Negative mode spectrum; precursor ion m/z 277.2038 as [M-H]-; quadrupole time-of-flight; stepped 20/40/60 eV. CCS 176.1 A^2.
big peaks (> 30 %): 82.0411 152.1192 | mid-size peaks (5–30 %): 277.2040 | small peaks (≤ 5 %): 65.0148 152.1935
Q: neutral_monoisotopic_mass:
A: 278.2107
Q: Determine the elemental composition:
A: C15H26N4O
Q: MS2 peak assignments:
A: 152.1192 C8H14N3-; 82.0411 C3H4N3-
Q: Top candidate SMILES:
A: CC(C)CCn1nccc1NC(=O)NC1CCCCC1
